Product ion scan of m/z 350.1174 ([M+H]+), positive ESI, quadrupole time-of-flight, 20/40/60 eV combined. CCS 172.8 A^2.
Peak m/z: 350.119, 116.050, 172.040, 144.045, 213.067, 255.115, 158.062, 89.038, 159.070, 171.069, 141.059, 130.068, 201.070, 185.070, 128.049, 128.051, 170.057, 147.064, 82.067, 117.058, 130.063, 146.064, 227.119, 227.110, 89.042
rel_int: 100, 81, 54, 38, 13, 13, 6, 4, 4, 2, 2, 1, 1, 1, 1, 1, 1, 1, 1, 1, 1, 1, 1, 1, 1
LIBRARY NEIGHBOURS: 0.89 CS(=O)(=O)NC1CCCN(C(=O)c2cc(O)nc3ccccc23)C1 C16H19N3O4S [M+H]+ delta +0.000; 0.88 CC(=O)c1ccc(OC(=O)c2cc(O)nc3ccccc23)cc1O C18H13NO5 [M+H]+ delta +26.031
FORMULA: C16H19N3O4S
FRAGMENTS: 213.067 C12H9N2O2+; 172.040 C10H6NO2+; 144.045 C9H6NO+; 116.050 C8H6N+
SMILES: c1cccc2nc(O)cc(C(=O)N3CCC(NS(C)(=O)=O)CC3)c12
